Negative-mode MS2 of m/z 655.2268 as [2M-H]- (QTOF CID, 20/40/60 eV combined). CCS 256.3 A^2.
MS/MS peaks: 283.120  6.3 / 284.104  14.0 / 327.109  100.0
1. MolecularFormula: C16H16N4O4
2. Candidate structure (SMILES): O=C(Nc1ccc(-c2noc(=O)[nH]2)cc1)C1CC(=O)N(C2CC2)C1
3. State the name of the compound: 1-cyclopropyl-5-oxo-N-[4-(5-oxo-4,5-dihydro-1,2,4-oxadiazol-3-yl)phenyl]pyrrolidine-3-carboxamide
